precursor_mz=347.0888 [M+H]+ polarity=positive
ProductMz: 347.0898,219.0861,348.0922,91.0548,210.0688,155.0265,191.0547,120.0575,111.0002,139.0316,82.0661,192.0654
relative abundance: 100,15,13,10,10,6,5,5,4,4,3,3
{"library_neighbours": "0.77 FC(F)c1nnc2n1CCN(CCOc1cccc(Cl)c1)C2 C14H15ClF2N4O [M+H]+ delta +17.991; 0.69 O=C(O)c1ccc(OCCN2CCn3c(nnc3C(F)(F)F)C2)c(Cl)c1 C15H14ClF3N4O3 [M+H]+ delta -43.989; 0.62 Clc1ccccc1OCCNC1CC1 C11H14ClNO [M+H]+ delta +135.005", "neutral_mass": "346.0808", "candidate_formulas": "C14H14ClF3N4O (+2.0 ppm), C12H20ClFO8 (-4.5 ppm), C13H16ClFN4O4 (-8.3 ppm); 109 CHNOPSFCl formulas within 10 ppm", "formula": "C14H14ClF3N4O", "rdbe": "8", "smiles": "FC(F)(F)c1nnc2n1CCN(CCOc1cccc(Cl)c1)C2", "instrument": "Bruker timsTOF Pro 2", "collision_energy": "stepped 20/40/60 eV"}
